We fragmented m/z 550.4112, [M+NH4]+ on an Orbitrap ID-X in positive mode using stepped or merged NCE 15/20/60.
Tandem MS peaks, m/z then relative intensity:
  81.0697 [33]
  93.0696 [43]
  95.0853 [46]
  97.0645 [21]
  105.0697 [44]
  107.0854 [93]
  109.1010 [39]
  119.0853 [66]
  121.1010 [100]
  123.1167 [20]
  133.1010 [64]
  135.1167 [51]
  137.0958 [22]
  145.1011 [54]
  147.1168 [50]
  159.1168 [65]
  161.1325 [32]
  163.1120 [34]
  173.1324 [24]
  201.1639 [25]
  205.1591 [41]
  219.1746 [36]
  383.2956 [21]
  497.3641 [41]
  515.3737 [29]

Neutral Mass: 532.3764
Precursor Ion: C32H56NO6+
Fragments: 159.1168 C12H15+, 133.1010 C10H13+, 121.1010 C9H13+, 119.0853 C9H11+, 107.0854 C8H11+
Formula: C32H52O6
Rdbe: 7
Class: Triterpenoids
Groups: ester, ketone, alcohol, steroid-type tetracycle
Name: alisol A 24-acetate
Smiles: CC(=O)OC(C(O)CC(C)C1=C2CC(O)C3C4(C)CCC(=O)C(C)(C)C4CCC3(C)C2(C)CC1)C(C)(C)O
Reported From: Phellodendron amurense, Alisma plantago-aquatica
